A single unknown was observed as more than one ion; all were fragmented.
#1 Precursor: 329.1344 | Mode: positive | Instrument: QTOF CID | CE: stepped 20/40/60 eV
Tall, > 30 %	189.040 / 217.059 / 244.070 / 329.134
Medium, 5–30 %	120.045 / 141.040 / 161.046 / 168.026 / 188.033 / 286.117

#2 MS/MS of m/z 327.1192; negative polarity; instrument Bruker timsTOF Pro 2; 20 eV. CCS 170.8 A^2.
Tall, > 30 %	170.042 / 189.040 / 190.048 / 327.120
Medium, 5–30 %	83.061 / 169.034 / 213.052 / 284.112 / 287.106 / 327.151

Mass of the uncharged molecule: 328.1271 from 329.1344 as [M+H]+, 328.1265 from 327.1192 as [M-H]-.
Q: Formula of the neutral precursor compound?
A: C13H15F3N6O
Q: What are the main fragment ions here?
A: from the [M+H]+ precursor, 217.059 C9H8F3N2O+; 188.033 C8H5F3NO+; 168.026 C8H4F2NO+; 120.045 C7H6NO+
Q: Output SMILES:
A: CCCn1nnnc1Cn1nc(C2CC2)cc(C(F)(F)F)c1=O
Q: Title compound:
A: 6-cyclopropyl-2-[(1-propyl-1H-1,2,3,4-tetrazol-5-yl)methyl]-4-(trifluoromethyl)-2,3-dihydropyridazin-3-one
